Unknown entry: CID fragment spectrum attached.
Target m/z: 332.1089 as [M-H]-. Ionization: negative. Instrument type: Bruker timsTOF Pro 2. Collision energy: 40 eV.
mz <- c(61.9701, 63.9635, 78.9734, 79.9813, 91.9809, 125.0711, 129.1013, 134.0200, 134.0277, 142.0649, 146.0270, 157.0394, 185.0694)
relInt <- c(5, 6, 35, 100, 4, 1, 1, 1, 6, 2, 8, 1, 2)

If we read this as [M-H]-, the neutral should be 332.1089 + 1.0073 = 333.1162 Da.
67 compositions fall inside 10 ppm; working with C16H19N3O3S (+4.4 ppm; RDBE 9).
Working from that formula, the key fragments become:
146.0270 C5H8NO2S-, loss of C11H10N2O
134.0277 C4H8NO2S-, loss of C12H10N2O
91.9809 CH2NO2S-, loss of C15H16N2O
79.9813 H2NO2S-, loss of C16H16N2O
78.9734 HNO2S-, loss of C16H17N2O
63.9635 O2S-, loss of C16H18N3O
61.9701 NOS-, loss of C16H18N2O2
Explained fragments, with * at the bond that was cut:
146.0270 *N1CCC(CS(*)(=O)=O)C1
91.9809 *CS(N)(=O)=O
79.9813 *S(N)(=O)=O
78.9734 *S(N)(=O)=O
The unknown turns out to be [1-(2-methylquinoline-6-carbonyl)pyrrolidin-3-yl]methanesulfonamide; its formula is C16H19N3O3S and its SMILES is Cc1ccc2cc(C(=O)N3CCC(CS(N)(=O)=O)C3)ccc2n1.
